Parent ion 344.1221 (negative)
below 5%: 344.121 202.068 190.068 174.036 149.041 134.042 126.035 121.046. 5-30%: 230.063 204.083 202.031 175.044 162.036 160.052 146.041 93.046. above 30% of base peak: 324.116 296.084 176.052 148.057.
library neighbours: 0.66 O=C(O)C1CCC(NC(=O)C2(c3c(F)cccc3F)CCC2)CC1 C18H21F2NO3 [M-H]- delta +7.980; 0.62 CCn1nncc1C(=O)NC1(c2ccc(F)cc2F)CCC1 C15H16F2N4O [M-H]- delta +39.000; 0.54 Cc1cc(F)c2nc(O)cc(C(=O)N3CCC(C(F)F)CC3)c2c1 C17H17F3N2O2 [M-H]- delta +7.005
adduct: [M-H]-
neutral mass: 345.1289
formula: C18H17F2N3O2
precursor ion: C18H16F2N3O2-
fragments: 324.116 C18H15FN3O2-, 296.084 C16H11FN3O2-, 204.083 C12H11FNO-, 202.031 C11H5FNO2-, 176.052 C10H7FNO-, 162.036 C9H5FNO-, 160.052 C8H6N3O-, 93.046 C5H5N2-
smiles: O=C(CNC(=O)C1(c2ccc(F)cc2F)CCC1)Nc1cccnc1
name: 2-{[1-(2,4-difluorophenyl)cyclobutyl]formamido}-N-(pyridin-3-yl)acetamide
instrument: Bruker timsTOF Pro 2
collision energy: 20/40/60 eV combined
ccs: 182.6
